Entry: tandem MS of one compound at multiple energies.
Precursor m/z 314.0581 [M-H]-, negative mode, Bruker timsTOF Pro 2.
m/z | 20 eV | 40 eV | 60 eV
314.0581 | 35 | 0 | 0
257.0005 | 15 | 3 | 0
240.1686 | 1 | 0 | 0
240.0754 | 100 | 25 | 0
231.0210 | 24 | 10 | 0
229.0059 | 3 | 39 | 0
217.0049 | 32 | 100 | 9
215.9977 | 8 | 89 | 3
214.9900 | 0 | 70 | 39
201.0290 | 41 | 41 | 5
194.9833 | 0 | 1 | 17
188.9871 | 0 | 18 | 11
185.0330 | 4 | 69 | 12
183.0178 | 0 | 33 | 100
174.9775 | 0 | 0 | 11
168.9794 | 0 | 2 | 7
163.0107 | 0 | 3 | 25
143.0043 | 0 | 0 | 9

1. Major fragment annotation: 257.0005 C10H4F3N2OS-, 231.0210 C9H6F3N2S-, 229.0059 C9H4F3N2S-, 217.0049 C8H4F3N2S-, 215.9977 C8H3F3N2S-, 214.9900 C8H2F3N2S-, 194.9833 C8HF2N2S-, 188.9871 C7H2F3NS-
2. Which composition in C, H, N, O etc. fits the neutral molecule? C13H12F3N3OS
3. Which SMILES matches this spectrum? Cc1cc(C(F)(F)F)c(C#N)c(SCC(=O)NC2CC2)n1
4. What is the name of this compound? 2-{[3-cyano-6-methyl-4-(trifluoromethyl)pyridin-2-yl]sulfanyl}-N-cyclopropylacetamide
